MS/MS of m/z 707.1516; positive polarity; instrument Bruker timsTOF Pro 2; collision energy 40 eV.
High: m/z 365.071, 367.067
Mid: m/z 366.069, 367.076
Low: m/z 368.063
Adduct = [2M+Na]+
Formula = C15H19ClN2O3S
